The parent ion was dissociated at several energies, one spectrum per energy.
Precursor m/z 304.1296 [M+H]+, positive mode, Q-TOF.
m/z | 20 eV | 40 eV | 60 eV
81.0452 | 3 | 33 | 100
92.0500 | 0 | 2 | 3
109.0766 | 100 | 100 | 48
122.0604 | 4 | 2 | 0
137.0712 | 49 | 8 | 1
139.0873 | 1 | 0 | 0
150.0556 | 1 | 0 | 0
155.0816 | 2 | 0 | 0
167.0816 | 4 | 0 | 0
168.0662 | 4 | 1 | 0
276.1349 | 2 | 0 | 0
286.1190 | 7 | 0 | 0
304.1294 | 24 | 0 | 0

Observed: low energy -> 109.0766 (C6H9N2+) base peak; high energy -> 81.0452 (C4H5N2+) base peak.
fragments	137.0712 C7H9N2O+; 109.0766 C6H9N2+; 81.0452 C4H5N2+
formula	C15H17N3O4
smiles	N(C(=O)Cc1ccn(CC)n1)c1cccc(OCC(=O)O)c1
